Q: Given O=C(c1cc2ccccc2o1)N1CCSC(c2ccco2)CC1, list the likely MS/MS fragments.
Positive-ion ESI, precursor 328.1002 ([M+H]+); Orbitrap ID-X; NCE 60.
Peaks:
mass,Relative intensity,annotation
77.0382,3,C6H5+
79.0538,90,C6H7+
88.0211,12,C3H6NS+
89.0382,6,C7H5+
95.0487,18,C6H7O+
107.0487,52,C7H7O+
145.0280,100,C9H5O2+
